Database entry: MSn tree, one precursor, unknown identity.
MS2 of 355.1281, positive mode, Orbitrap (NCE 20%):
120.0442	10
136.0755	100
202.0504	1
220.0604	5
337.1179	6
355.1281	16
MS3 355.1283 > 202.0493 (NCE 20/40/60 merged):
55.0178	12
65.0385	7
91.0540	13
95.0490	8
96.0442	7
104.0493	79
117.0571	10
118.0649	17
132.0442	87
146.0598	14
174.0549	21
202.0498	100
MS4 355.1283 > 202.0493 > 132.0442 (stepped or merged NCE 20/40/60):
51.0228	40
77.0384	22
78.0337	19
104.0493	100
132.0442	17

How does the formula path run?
C19H19N2O5+ -(C8H11NO2)-> C11H8NO3+ -(C3H2O2)-> C8H6NO+
Question: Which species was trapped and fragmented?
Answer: [M+H]+
Question: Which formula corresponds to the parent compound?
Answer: C19H18N2O5
Question: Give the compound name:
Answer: 3-({[1-(3-methoxyphenyl)-5-oxo-3-pyrrolidinyl]carbonyl}amino)benzoic acid
Question: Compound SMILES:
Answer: COc1cccc(N2CC(C(=O)Nc3cccc(C(=O)O)c3)CC2=O)c1
